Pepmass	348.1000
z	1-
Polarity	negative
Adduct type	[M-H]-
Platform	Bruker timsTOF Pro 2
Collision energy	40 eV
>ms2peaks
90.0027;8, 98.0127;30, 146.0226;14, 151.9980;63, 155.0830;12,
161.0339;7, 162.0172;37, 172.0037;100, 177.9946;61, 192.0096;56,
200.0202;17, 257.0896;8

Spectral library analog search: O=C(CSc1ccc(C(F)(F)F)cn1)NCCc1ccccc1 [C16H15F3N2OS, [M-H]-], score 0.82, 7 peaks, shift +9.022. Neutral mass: 349.1072. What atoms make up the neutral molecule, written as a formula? C14H18F3N3O2S. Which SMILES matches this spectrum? CC(C)(C)C(NC(=O)CSc1ccc(C(F)(F)F)cn1)C(N)=O.
